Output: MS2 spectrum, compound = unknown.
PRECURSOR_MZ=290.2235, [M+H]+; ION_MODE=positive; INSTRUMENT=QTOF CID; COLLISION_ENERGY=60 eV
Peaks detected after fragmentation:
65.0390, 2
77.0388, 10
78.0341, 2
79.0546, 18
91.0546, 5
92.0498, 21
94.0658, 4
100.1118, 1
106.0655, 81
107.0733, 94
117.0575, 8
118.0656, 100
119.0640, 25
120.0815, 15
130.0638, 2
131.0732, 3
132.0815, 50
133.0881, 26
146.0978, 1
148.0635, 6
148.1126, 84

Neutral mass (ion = [M+H]+): 290.2235 - 1.0073 = 289.2162 Da.
Note: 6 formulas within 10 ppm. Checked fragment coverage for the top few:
C14H28FN3O2 -1.1 ppm, 1%
C17H27N3O +2.8 ppm, 91%
C15H32NO2P -2.9 ppm, 0%
C10H24FN9 +8.1 ppm, 28%
C14H31N3OS -8.9 ppm, 5%
Selected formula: C17H27N3O (error +2.8 ppm, RDBE 6).
My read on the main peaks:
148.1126 C10H14N+, loss of C7H14N2O
133.0881 C9H11N+, loss of C8H17N2O
132.0815 C9H10N+, loss of C8H18N2O
107.0733 C7H9N+, loss of C10H19N2O
106.0655 C7H8N+, loss of C10H20N2O
Annotated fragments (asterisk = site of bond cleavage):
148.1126 *C(c1ncccc1C)C(C)C
107.0733 *C(*)c1ncccc1C
106.0655 *C(*)c1ncccc1C
Note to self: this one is CCC1(C)CN(C(=O)NC(c2ncccc2C)C(C)C)C1, C17H27N3O.
